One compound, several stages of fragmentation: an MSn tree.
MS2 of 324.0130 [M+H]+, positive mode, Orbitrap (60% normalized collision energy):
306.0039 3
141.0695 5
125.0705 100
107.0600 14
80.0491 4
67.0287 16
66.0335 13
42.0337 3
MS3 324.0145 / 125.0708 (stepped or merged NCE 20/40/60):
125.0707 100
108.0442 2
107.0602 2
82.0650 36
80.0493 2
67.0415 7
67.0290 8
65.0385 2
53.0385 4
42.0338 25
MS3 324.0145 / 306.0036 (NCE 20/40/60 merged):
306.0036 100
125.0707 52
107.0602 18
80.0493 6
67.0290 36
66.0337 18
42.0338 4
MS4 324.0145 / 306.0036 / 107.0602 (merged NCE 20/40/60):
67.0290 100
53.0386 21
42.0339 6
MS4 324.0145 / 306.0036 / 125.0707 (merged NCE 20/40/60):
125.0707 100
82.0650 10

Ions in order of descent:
C13H12BrFN3O+, minus H2O gives C13H10BrFN3+, minus C7H3BrFN gives C6H7N2+
Chemical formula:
C13H11BrFN3O
Annotated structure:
Cc1cc(C)nc(C(=O)Nc2ccc(Br)cc2F)n1
